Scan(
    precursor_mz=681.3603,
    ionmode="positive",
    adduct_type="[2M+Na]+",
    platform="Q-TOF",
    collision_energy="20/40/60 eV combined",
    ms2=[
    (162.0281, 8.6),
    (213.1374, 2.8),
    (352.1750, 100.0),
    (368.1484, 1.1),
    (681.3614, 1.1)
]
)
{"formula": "C17H23N5O2", "fragments": "352.1750 C17H23N5NaO2+, 162.0281 C5H5N3NaO2+", "smiles": "Cn1cnn(CC(=O)N(CC2CCCCC2)c2ccccn2)c1=O"}
